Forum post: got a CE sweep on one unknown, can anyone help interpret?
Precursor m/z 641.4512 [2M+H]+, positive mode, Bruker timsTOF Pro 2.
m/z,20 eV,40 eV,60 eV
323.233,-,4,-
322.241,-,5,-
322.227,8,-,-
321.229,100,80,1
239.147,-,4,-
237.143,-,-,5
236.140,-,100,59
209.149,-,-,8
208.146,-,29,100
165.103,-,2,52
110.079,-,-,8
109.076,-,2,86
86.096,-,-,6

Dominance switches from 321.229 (C17H29N4O2+) to 208.146 (C11H18N3O+) across the collision energy range.
Which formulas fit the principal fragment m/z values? 321.229 C17H29N4O2+; 236.140 C12H18N3O2+; 208.146 C11H18N3O+; 165.103 C9H13N2O+; 109.076 C6H9N2+. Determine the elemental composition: C17H28N4O2. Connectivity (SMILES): Cc1[nH]nc(C)c1CC(C)C(=O)NC(C)C(=O)NC1CCCC1.
